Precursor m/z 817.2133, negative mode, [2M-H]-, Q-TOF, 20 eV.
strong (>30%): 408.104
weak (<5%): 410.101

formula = C21H19N3O4S
rdbe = 14
